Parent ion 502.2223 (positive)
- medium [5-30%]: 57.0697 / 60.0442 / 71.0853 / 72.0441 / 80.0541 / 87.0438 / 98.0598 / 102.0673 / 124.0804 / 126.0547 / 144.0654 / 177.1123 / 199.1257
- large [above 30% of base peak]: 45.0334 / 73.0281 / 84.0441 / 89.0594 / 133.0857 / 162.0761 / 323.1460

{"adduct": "[M+H]+", "candidate_formulas": "C25H40ClNO3S2 (+2.4 ppm), C15H29F6N7O5 (+3.2 ppm), C18H35N3O13 (-3.9 ppm), C28H36FNO2S2 (-4.2 ppm); 122 CHNOPSFCl formulas within 5 ppm", "formula": "C18H35N3O13", "np_class": "Carbohydrates > Polyols > Amino cyclitols", "smiles": "NC1C(OC2C(CO)OC(OC3C(CO)OC(O)C(N)C3O)C(N)C2O)OC(CO)C(O)C1O", "name": "D-Glucosaminide", "reported_from": "Mycosphaerella pinodes", "instrument": "Orbitrap ID-X", "collision_energy": "stepped or merged NCE 15/20/60"}
